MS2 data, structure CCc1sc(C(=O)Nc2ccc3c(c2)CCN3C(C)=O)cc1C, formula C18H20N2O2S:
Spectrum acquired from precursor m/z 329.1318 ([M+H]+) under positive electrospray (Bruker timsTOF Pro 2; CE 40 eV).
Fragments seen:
strong (>30%): 153.0376
medium (5-30%): 99.0268 127.0580 133.0766 155.0346
weak (<5%): 91.0547 110.0189 138.0141 175.0869
